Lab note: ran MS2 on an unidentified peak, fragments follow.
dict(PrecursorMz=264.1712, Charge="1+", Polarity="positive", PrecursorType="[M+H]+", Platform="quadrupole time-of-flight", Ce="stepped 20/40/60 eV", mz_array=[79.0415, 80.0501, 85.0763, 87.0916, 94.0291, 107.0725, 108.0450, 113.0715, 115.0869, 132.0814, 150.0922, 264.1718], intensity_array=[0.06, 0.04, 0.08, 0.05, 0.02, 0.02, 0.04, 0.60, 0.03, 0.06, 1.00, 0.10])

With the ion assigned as [M+H]+, the free molecule has mass 264.1712 - 1.0073 = 263.1639.
Against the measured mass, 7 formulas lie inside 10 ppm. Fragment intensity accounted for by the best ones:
C14H21N3O2 +2.1 ppm, 99%
C9H22ClN7 +5.3 ppm, 59%
C7H18FN9O +7.9 ppm, 96%
Fragment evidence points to C14H21N3O2; deviation +2.1 ppm, 6 rings plus double bonds.
Annotated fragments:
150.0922 C9H12NO+, loss of C5H10N2O
132.0814 C9H10N+, loss of C5H12N2O2
113.0715 C5H9N2O+, loss of C9H13NO
108.0450 C6H6NO+, loss of C8H16N2O
87.0916 C4H11N2+, loss of C10H11NO2
85.0763 C4H9N2+, loss of C10H13NO2
79.0415 C5H5N+, loss of C9H17N2O2
Each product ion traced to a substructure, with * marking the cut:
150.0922 *C(=O)c1cc(CC(C)C)c[nH]1
113.0715 *N1CCN(C)C(=O)C1
108.0450 *Cc1c[nH]c(C(*)=O)c1
79.0415 *Cc1c[nH]c(*)c1
The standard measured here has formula C14H21N3O2 and structure c1(C(=O)N2CCN(C)C(=O)C2)cc(CC(C)C)c[nH]1.
